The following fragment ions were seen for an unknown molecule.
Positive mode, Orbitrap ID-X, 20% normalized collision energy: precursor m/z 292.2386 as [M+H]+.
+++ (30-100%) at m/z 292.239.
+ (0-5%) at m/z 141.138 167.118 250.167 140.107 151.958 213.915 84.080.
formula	C17H29N3O
groups	tertiary amine, urea, pyrrolidine
smiles	O=C(NCC12CCC(CC1)C2)N1CCC(N2CCCC2)C1
